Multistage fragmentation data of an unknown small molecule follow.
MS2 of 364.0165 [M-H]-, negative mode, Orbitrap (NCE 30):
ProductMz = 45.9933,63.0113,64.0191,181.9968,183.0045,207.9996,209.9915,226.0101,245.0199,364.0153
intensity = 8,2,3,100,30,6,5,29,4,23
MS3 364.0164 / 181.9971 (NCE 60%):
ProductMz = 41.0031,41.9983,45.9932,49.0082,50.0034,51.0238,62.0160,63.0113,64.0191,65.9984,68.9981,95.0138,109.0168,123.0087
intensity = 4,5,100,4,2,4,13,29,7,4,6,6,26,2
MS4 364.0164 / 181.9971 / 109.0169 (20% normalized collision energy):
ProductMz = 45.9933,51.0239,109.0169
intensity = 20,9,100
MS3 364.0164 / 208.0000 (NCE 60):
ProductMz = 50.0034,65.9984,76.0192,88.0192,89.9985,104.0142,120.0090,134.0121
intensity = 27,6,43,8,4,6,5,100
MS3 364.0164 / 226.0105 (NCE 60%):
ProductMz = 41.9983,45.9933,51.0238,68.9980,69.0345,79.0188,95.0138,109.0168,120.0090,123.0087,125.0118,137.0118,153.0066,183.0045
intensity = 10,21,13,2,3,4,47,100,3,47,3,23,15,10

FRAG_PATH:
C12H6N5O9-, minus C6H4N3O4 gives C6H2N2O5-
C12H6N5O9-, minus C5H4N2O4 gives C7H2N3O5-
C12H6N5O9-, minus C5H2N2O3 gives C7H4N3O6-
{"formula": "C12H7N5O9", "class": "Nitrophenols", "smiles": "N(N=Cc1ccc([N+](=O)[O-])o1)C(=O)c1cc([N+](=O)[O-])cc([N+](=O)[O-])c1O", "name": "Nifursol"}
